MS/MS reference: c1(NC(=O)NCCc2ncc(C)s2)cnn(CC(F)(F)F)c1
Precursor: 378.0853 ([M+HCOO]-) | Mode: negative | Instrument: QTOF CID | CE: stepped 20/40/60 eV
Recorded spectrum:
major (above 30% of base peak): 207.0506 / 332.0794
minor (below 5%): 81.0346
CCS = 186.8
